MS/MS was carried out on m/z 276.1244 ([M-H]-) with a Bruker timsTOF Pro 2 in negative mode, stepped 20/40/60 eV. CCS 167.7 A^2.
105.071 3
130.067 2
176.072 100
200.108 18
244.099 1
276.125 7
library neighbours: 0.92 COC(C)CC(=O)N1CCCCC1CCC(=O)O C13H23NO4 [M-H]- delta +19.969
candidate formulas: C15H19NO4 (+1.0 ppm), C12H20FNO5 (-3.2 ppm), C10H20ClN5O2 (+4.1 ppm), C6H18F3N7S (+7.3 ppm); 15 CHNOPSFCl formulas within 10 ppm
formula: C15H19NO4
precursor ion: C15H18NO4-
fragments: 200.108 C13H14NO-, 176.072 C10H10NO2-
groups: carboxylic acid, amide, methoxy, benzene ring
smiles: COC(C)CC(=O)N1Cc2ccccc2CC1C(=O)O
